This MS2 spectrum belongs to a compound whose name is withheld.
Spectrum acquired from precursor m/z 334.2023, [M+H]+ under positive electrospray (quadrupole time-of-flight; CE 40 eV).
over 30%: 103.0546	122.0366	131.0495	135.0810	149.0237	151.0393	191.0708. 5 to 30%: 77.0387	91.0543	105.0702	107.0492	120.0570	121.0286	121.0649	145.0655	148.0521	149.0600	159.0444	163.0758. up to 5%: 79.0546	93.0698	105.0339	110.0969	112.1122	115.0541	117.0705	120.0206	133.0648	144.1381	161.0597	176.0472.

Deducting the [M+H]+ adduct from the precursor gives 334.2023 - 1.0073 = 333.1950 Da.
10 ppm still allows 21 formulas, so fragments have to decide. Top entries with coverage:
C12H27N7O2S +1.0 ppm, 66%
C19H27NO4 +3.0 ppm, 100%
C17H29F2NOS +3.7 ppm, 54%
C17H24FN5O -4.4 ppm, 39%
C14H28ClN5O2 +5.6 ppm, 49%
Formula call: C19H27NO4 | +3.0 ppm | RDBE 7
How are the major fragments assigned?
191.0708 C11H11O3+, loss of C8H17NO
151.0393 C8H7O3+, loss of C11H21NO
135.0810 C9H11O+, loss of C10H17NO3
122.0366 C7H6O2+, loss of C12H22NO2
103.0546 C8H7+, loss of C11H21NO4
These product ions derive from C=CCOc1ccc(C(=O)N2CCCC(COC)CC2)cc1OC, molecular formula C19H27NO4.
Remember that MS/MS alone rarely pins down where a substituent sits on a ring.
